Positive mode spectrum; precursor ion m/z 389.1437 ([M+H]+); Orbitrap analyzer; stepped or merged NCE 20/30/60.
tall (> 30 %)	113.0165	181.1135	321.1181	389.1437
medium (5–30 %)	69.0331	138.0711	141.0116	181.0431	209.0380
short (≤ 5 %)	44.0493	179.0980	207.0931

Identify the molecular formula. C19H21FN4O2S
Deduced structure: O=C(Nc1nc(CC(=O)N2CCN(c3ccc(F)cc3)CC2)cs1)C1CC1
